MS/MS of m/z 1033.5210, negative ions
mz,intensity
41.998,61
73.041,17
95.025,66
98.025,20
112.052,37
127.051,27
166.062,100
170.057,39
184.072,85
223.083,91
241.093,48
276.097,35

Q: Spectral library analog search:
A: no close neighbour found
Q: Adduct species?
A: [M-H]-
Q: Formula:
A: C47H74N10O16
Q: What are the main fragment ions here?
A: 41.998 CNO-
Q: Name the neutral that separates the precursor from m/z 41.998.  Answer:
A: C46H73N9O15
Q: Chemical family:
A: Peptidomimetics / Hybrid peptides
Q: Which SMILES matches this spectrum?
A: O=C(O)CCC1NC(=O)C(CO)NC(=O)C(CC(N)=O)NC(=O)C(Cc2ccc(O)cc2)NC(=O)C(CC(N)=O)NC(=O)CC(CCCCCCCCCC(C)C)NC(=O)C(C(C)O)NC(=O)C(CO)NC1=O
Q: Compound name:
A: Bacillomycin Lc 2
Q: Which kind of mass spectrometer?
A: Orbitrap ID-X, MSn scans merged into one pseudo-MS2
Q: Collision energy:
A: stepped or merged NCE 20/30/40/45/60
